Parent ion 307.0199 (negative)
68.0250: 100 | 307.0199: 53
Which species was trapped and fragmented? [M-H]-
Give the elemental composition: C12H13BrN4O
Fragmentation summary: 68.0250 C2H2N3-
SMILES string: c1cc(Br)ccc1NC(=O)C(C)Cn1cncn1
MS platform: Orbitrap ID-X
Which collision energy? 20% (normalized)
